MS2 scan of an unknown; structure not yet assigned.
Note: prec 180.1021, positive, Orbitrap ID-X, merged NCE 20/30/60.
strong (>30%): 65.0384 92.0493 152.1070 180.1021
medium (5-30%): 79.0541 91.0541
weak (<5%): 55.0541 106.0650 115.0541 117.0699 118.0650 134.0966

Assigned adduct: [M+H]+. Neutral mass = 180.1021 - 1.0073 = 179.0948 Da.
Tolerance 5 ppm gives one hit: C10H13NO2, mass error +1.1 ppm, RDBE 5.
Peak-by-peak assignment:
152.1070 C9H14NO+, loss of carbon monoxide (CO)
118.0650 C8H8N+, loss of C2H6O2
115.0541 C9H7+, loss of CH7NO2
92.0493 C6H6N+, loss of C4H8O2
91.0541 C7H7+, loss of C3H7NO2
Cleaved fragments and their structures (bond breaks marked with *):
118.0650 *CCCc1ccc(*)nc1
92.0493 *Cc1ccc(*)nc1
Solution: fusaric acid (C10H13NO2), SMILES C(C)CCc1ccc(C(=O)O)nc1.
Biosynthetic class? Alkaloids / Nicotinic acid alkaloids / Pyridine alkaloids
Producer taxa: Fusarium oxysporum, Fusarium fujikuroi and 3 more
